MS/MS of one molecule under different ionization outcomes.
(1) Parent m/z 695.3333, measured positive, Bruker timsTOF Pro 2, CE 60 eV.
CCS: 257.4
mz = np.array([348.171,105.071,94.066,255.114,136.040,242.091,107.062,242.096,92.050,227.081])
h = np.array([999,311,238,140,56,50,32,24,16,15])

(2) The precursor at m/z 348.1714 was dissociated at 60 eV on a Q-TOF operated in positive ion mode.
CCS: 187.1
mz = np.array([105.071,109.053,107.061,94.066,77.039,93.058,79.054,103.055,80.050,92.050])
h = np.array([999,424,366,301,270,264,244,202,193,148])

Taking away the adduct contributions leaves 347.1630 from 695.3333 as [2M+H]+, 347.1641 from 348.1714 as [M+H]+.
Q: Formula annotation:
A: C21H21N3O2
Q: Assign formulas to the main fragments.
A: from the [M+H]+ precursor, 109.053 C6H7NO+, 107.061 C6H7N2+, 105.071 C8H9+, 94.066 C6H8N+, 77.039 C6H5+
Q: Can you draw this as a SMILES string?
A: Cc1ccccc1CN(Cc1cccnc1)C(=O)c1ccn(C)c(=O)c1
